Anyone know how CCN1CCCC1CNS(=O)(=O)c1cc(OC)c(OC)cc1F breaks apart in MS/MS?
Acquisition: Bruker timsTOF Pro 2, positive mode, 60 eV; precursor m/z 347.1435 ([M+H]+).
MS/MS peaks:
pic 70.065 intensité 7 "C4H8N+"
pic 77.039 intensité 5 "C6H5+"
pic 82.065 intensité 15 "C5H8N+"
pic 84.081 intensité 100 "C5H10N+"
pic 98.097 intensité 56 "C6H12N+"
pic 110.097 intensité 7 "C7H12N+"
pic 112.032 intensité 7 "C6H5FO+"
pic 112.113 intensité 61 "C7H14N+"
pic 113.004 intensité 5
pic 128.027 intensité 6
pic 143.051 intensité 9 "C7H8FO2+"
pic 171.046 intensité 5
